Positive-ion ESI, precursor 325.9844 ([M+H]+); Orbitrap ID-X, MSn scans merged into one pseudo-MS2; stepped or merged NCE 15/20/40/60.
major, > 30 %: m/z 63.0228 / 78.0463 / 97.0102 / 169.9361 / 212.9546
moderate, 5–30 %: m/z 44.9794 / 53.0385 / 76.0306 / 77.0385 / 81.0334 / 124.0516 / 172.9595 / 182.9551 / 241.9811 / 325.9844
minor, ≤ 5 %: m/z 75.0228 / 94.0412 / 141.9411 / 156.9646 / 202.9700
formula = C13H12BrNO2S
smiles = COc1ccc(Br)c(C(=O)NCc2ccsc2)c1
name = 2-bromo-5-methoxy-N-(thiophen-3-ylmethyl)benzamide
